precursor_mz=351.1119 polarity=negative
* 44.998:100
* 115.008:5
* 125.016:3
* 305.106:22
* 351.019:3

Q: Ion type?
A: [M+HCOO]-
Q: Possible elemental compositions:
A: C13H22O6S (0.0 ppm), C9H18F4N4OS (-0.2 ppm), C16H19ClN2O2 (+0.6 ppm), C10H20F2O8 (+3.5 ppm), C14H23FO2S2 (+4.4 ppm); 22 CHNOPSFCl formulas within 5 ppm
Q: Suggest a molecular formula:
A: C16H19ClN2O2
Q: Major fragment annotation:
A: 305.106 C16H18ClN2O2-, 125.016 C7H6Cl-
Q: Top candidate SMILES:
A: Cn1cccc1C(O)CCNC(=O)Cc1ccccc1Cl
Q: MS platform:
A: Orbitrap ID-X
Q: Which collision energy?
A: NCE 15/20/60 merged
